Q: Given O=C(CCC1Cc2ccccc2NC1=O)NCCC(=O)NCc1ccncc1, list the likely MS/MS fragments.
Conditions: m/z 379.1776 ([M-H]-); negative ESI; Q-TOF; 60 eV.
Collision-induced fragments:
[78.0354, 58]; [92.0509, 23]; [105.0457, 13]; [106.0666, 4]; [107.0616, 6]; [116.0503, 7]; [120.0452, 10]; [128.0498, 4]; [130.0660, 5]; [131.0373, 5]; [133.0402, 9]; [144.0453, 100]; [146.0614, 60]; [149.0719, 67]; [157.0543, 7]; [158.0613, 76]; [161.0718, 8]; [178.0987, 9]; [179.0615, 7]; [197.0729, 10]
